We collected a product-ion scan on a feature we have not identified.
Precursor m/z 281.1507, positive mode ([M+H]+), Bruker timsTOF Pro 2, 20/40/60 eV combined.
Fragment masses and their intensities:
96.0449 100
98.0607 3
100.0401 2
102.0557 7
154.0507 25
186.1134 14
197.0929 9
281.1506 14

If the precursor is [M+H]+, then M = 281.1507 - 1.0073 = 280.1434 Da.
18 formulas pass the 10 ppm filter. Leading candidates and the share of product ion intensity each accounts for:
C14H20N2O4 +4.0 ppm, 100%
C12H22F2N2OS +4.8 ppm, 94%
C12H17FN6O -4.9 ppm, 70%
C8H21N6O3P +7.7 ppm, 84%
C9H18F2N6O2 -8.9 ppm, 78%
m/z 102.0557 fits C14H20N2O4 (as C4H8NO2+) and rules out C12H22F2N2OS.
C14H20N2O4 explains the most fragment signal, so it is taken as the formula (+4.0 ppm, 6 rings plus double bonds).
Given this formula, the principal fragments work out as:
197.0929 C9H13N2O3+, loss of C5H8O
186.1134 C9H16NO3+, loss of C5H5NO
154.0507 C7H8NO3+, loss of C7H13NO
102.0557 C4H8NO2+, loss of C10H13NO2
98.0607 C5H8NO+, loss of C9H13NO3
96.0449 C5H6NO+, loss of C9H15NO3
Bond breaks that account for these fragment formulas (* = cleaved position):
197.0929 *CCN(*)C(=O)COCc1ncc(C)o1
186.1134 *OCC(=O)N1CCOCC12CCC2
154.0507 *C(=O)COCc1ncc(C)o1
98.0607 *Cc1ncc(C)o1
Conclusion: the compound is Cc1cnc(COCC(=O)N2CCOCC23CCC3)o1, formula C14H20N2O4.
